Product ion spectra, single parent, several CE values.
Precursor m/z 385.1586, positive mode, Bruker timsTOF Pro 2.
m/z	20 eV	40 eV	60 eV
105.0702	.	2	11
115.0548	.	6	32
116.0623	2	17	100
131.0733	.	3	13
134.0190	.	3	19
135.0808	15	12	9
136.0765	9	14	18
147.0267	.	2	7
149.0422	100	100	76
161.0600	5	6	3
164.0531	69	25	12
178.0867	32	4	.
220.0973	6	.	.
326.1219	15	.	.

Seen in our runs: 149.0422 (C9H9S+) tops the low-energy scan, 116.0623 (C9H8+) tops the high-energy scan.
- PRECURSOR_TYPE: [M+H]+
- Fragmentation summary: 326.1219 C19H20NO2S+; 178.0867 C10H12NO2+; 164.0531 C9H10NS+; 149.0422 C9H9S+; 136.0765 C8H10NO+; 135.0808 C9H11O+; 134.0190 C8H6S+; 131.0733 C9H9N+
- What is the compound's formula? C21H24N2O3S
- Structure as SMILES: COc1ccc(C(CC(=O)NC2CCSc3ccccc32)NC(C)=O)cc1
